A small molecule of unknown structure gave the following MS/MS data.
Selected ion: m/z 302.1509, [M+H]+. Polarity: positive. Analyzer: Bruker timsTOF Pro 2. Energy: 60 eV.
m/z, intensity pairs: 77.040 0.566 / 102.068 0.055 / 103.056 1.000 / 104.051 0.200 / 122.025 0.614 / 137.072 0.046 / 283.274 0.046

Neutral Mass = 301.1426
Precursor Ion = C16H20N3O3+
Fragments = 77.040 C6H5+
Diagnostic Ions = 77.040 = phenyl
Formula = C16H19N3O3
Rdbe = 9
Groups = carboxylic acid; amide; benzene ring; pyrazole
Smiles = CCCN(CC(=O)O)C(=O)c1nn(-c2ccccc2)cc1C
